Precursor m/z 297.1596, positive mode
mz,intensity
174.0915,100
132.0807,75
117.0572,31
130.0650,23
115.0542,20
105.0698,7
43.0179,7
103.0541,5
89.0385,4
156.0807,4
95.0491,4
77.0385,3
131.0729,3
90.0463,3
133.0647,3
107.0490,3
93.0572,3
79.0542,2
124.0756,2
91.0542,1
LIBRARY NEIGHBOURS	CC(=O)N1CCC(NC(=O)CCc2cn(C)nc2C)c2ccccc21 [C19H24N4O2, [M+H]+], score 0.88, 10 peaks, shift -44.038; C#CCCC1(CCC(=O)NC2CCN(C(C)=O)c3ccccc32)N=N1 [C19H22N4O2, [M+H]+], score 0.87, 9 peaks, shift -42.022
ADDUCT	[M+H]+
FORMULA	C18H20N2O2
PRECURSOR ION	C18H21N2O2+
FRAGMENTS	174.0915 C11H12NO+, 132.0807 C9H10N+, 130.0650 C9H8N+, 117.0572 C8H7N+, 115.0542 C9H7+
SMILES	CC(=O)N1CCC(NCc2cccc(O)c2)c2ccccc21
INSTRUMENT	Orbitrap ID-X, MSn scans merged into one pseudo-MS2
COLLISION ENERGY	NCE 15/20/40/60 merged
